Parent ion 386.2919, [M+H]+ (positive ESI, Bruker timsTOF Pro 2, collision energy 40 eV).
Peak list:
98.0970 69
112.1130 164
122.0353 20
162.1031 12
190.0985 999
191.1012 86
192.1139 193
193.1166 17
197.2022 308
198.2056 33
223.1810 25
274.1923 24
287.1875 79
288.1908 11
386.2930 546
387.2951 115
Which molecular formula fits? C22H35N5O. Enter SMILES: Nc1nc(C2CCCC2)ncc1C(=O)N1CCCC(CN2CCCCCC2)C1. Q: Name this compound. 5-{3-[(azepan-1-yl)methyl]piperidine-1-carbonyl}-2-cyclopentylpyrimidin-4-amine.
